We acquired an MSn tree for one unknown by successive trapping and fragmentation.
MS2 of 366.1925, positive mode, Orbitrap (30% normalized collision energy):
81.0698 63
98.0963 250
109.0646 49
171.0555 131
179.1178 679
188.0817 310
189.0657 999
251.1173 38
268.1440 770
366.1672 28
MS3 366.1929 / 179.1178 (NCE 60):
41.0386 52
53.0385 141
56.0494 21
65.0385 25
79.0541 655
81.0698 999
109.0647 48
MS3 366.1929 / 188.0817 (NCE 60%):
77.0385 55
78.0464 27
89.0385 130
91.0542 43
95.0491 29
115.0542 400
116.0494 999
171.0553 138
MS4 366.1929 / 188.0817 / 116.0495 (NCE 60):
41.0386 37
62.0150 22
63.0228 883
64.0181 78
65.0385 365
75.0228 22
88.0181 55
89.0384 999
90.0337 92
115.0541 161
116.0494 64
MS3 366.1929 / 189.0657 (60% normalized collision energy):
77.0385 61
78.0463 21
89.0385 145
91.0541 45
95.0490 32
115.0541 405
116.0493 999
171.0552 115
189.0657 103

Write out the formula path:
C20H24N5O2+, minus C10H9N3O gives C10H15N2O+
C20H24N5O2+, minus C10H14N2O gives C10H10N3O+
C20H24N5O2+, minus C10H15N3 gives C10H9N2O2+
Adduct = [M+H]+
Formula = C20H23N5O2
Smiles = CCc1noc(C2(NC(=O)c3cc(-c4ccccc4)n[nH]3)CCCCC2)n1
Name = N-[1-(3-ETHYL-1,2,4-OXADIAZOL-5-YL)CYCLOHEXYL]-3-PHENYL-1H-PYRAZOLE-5-CARBOXAMIDE
